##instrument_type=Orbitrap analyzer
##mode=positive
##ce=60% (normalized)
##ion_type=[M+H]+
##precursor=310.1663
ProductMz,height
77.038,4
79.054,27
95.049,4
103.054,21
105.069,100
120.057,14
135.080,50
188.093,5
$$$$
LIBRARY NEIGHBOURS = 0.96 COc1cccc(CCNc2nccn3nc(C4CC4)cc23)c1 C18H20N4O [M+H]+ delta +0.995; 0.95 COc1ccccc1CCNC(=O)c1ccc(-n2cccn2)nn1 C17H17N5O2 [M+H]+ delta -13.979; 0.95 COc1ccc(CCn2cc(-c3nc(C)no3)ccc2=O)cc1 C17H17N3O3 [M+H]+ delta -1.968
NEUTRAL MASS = 309.1590
FORMULA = C17H19N5O
NAME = N-[2-(2-methoxyphenyl)ethyl]-6-(4-methyl-1H-pyrazol-1-yl)pyrimidin-4-amine
SMILES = COc1ccccc1CCNc1cc(-n2cc(C)cn2)ncn1
